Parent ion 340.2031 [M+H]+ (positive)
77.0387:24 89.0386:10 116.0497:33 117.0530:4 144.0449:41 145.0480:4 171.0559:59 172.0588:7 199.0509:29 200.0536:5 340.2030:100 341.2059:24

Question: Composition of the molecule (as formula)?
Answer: C20H25N3O2
Question: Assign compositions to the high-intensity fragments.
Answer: 199.0509 C11H7N2O2+, 171.0559 C10H7N2O+, 77.0387 C6H5+
Question: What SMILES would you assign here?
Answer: CC(C)C1(C)CCN(C(=O)c2cnc(Oc3ccccc3)cn2)CC1
Question: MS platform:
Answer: Bruker timsTOF Pro 2
Question: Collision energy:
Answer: 20/40/60 eV combined
Question: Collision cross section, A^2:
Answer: 189.0
